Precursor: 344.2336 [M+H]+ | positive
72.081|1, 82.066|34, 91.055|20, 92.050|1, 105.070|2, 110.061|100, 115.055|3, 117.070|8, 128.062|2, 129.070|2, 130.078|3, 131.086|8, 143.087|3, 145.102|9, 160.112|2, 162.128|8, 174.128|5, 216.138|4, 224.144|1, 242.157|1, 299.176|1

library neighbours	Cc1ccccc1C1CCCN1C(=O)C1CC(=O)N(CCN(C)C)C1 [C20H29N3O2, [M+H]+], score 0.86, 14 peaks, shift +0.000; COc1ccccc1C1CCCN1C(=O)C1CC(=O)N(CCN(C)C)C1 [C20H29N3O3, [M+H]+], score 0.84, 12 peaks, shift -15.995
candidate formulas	C20H29N3O2 (+1.0 ppm), C15H32F3N3S (-1.7 ppm), C17H33N3O2S (-8.8 ppm); 20 CHNOPSFCl formulas within 10 ppm
formula	C20H29N3O2
fragments	110.061 C6H8NO+, 91.055 C7H7+, 82.066 C5H8N+
diagnostic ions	91.055 = benzyl/tropylium
smiles	CN(C)CCN1CC(C(=O)N2CCC(Cc3ccccc3)C2)CC1=O
instrument	Bruker timsTOF Pro 2
collision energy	60 eV
ccs	186.8
